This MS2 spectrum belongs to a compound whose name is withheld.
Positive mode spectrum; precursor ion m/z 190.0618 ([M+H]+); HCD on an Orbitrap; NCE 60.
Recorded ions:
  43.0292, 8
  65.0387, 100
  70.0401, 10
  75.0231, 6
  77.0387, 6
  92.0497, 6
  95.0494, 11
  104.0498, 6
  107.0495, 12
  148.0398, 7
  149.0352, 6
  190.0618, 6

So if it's [M+H]+, the molecule itself is 190.0618 - 1.0073 = 189.0545 Da.
Within 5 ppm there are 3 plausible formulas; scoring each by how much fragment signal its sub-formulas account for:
C4H10F3N3S -1.2 ppm, 67%
C6H8FN3O3 -2.4 ppm, 85%
C9H7N3O2 +3.7 ppm, 100%
In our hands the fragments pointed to C9H7N3O2: +3.7 ppm, RDBE 8.
Reading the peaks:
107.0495 C7H7O+, loss of C2HN3O
95.0494 C6H7O+, loss of C3HN3O
77.0387 C6H5+, loss of C3H3N3O2; phenyl
75.0231 C6H3+, loss of C3H5N3O2
70.0401 C2H4N3+, loss of C7H4O2
Proposed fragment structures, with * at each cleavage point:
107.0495 *C(=O)c1ccc(*)cc1
77.0387 *c1ccc(*)cc1
75.0231 *c1ccc(*)cc1
70.0401 *n1cnnc1
Candidate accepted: O=C(O)c1ccc(-n2cnnc2)cc1, C9H7N3O2.
